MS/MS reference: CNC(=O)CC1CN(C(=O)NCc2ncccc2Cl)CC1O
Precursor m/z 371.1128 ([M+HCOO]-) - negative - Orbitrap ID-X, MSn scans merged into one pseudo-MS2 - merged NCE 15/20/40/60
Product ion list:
44.9977 <100>
139.0877 <3> <C7H11N2O->
157.0981 <16> <C7H13N2O2->
325.1072 <11> <C14H18ClN4O3->
